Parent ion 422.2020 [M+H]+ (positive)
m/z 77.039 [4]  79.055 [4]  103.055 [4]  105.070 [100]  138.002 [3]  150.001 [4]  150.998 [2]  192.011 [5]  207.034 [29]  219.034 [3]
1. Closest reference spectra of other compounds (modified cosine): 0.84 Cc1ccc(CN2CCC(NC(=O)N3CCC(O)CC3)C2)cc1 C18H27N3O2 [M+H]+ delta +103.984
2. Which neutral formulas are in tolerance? C19H30ClF2N3O3 (+0.8 ppm), C23H27N5OS (+2.6 ppm), C17H31F4NO4S (+8.9 ppm); 118 CHNOPSFCl formulas within 10 ppm
3. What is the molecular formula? C23H27N5OS
4. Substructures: tertiary amine, benzene ring, thiophene, pyrimidine
5. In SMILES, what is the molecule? CCN(Cc1nnc2n(C)c(=O)c3sccc3n12)C(Cc1ccc(C)cc1)C1CC1
6. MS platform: Bruker timsTOF Pro 2
7. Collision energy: 60 eV
8. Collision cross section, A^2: 197.0
